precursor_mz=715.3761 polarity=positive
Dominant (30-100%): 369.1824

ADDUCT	[2M+Na]+
FORMULA	C16H30N2O4S
PRECURSOR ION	C32H60N4NaO8S2+
INSTRUMENT	Bruker timsTOF Pro 2
COLLISION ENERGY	20 eV
CCS	263.8
